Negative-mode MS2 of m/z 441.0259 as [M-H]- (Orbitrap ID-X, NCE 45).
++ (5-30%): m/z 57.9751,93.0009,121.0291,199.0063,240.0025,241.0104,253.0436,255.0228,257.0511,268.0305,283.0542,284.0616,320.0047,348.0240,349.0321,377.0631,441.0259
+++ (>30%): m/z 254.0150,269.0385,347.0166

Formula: C17H18N2O6S3
Name: N-[2-(ETHANESULFONYL)-1,3-BENZOTHIAZOL-6-YL]-2,5-DIMETHOXYBENZENE-1-SULFONAMIDE
Smiles: CCS(=O)(=O)c1nc2ccc(NS(=O)(=O)c3cc(OC)ccc3OC)cc2s1
